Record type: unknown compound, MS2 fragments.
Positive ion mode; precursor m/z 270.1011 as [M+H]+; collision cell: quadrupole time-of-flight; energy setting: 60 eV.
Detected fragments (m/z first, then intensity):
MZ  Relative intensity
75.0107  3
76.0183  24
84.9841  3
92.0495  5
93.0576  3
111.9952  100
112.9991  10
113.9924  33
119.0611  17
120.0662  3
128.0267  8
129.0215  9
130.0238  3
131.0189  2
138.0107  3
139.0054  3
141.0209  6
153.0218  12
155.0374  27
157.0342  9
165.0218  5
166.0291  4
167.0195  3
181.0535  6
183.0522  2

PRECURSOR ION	C12H17ClN3O2+
FORMULA	C12H16ClN3O2
GROUPS	carboxylic acid; tertiary amine; aniline nitrogen; pyridine; piperazine; aryl chloride
NAME	3-[4-(5-chloropyridin-2-yl)piperazin-1-yl]propanoic acid
SMILES	O=C(O)CCN1CCN(c2ccc(Cl)cn2)CC1
